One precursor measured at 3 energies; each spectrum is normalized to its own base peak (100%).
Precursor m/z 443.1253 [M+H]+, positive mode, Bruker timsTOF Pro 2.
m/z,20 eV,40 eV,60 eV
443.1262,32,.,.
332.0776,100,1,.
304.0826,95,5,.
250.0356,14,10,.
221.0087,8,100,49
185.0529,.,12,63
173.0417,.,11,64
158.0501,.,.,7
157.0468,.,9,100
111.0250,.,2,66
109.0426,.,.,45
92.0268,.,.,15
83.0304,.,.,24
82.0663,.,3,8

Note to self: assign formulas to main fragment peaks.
332.0776 C14H16F2NO4S+; 83.0304 C2H5F2O+
State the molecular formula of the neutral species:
C20H21F3N2O4S
Inferred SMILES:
O=C(Nc1ccc(F)cc1)C1CCN(S(=O)(=O)c2ccc(OCC(F)F)cc2)CC1
